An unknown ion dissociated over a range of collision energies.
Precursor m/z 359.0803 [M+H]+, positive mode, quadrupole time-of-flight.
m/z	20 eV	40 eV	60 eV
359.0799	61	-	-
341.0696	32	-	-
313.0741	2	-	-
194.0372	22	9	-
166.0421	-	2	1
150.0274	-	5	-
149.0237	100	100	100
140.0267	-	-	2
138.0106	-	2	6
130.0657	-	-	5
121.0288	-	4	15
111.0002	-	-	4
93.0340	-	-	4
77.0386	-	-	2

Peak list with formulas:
341.0696 C18H14ClN2O3+, 194.0372 C10H9ClNO+, 149.0237 C8H5O3+, 121.0288 C7H5O2+
MolecularFormula:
C18H15ClN2O4
Compound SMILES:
O=C(NC1CCN(c2ccc(Cl)cc2)C1=O)c1cccc2c1OCO2
